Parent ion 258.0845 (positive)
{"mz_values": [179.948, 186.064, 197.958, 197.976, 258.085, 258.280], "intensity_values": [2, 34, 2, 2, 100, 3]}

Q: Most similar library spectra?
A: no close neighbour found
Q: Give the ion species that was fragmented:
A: [M+Na]+
Q: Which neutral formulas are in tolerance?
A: C9H15F2N3S (-0.8 ppm), C11H13N3O3 (-1.8 ppm), C6H14ClN7O (+1.9 ppm), C6H13F4N3O2 (+3.8 ppm)
Q: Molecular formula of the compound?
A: C11H13N3O3
Q: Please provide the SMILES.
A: Cc1cc(=O)n(CCC(=O)O)c2nn(C)cc12
Q: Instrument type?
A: Orbitrap ID-X
Q: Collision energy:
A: NCE 20%
